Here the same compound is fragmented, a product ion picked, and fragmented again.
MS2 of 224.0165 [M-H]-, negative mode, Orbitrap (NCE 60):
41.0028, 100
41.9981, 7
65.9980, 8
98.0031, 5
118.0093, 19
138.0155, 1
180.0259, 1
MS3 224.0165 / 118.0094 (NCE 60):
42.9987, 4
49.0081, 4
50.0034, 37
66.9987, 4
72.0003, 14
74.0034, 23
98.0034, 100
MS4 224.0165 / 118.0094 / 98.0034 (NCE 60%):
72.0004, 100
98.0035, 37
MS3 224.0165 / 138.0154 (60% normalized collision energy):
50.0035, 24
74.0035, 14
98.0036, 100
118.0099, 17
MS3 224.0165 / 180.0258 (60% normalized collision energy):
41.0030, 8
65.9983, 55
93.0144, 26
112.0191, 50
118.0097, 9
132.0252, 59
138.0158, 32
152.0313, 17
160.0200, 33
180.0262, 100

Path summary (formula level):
C10H4F2NO3-, minus CO2 gives C9H4F2NO-
{"formula": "C10H5F2NO3", "smiles": "O=C(O)c1cc(-c2cc(F)ccc2F)no1"}
